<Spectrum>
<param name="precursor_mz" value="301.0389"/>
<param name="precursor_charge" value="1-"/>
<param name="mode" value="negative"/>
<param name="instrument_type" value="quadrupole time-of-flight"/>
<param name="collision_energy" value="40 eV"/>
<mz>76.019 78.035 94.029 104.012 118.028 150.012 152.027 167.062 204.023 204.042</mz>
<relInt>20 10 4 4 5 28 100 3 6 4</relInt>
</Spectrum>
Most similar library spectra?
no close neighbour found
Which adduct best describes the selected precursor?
[M-H]-
Mass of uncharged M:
302.0458
Molecular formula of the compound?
C15H11ClN2O3
Report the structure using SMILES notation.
O=C(O)c1ccc(C(=O)N2CCc3ccc(Cl)cc32)cn1
